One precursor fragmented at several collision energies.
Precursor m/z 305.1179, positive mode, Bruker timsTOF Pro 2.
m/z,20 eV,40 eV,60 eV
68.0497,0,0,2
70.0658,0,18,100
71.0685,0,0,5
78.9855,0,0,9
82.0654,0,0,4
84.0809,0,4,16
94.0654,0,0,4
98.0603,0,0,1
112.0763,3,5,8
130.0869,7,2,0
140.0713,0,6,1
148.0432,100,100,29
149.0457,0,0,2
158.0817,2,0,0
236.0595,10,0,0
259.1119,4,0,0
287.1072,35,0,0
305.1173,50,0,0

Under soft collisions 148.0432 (C5H10NO2S+) leads; under hard collisions 70.0658 (C4H8N+) leads.
- Ionized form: [M+H]+
- Which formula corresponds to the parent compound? C12H20N2O5S
- What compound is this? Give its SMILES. C1CC(C(=O)N2CCCC(C(=O)O)C2)N(S(C)(=O)=O)C1
